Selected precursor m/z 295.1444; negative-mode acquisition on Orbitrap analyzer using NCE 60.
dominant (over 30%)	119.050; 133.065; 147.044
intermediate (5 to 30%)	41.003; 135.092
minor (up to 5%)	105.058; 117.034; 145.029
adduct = [M-H]-
formula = C18H20N2O2
smiles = CNCc1cccc(NC(=O)C2COc3ccccc3C2)c1
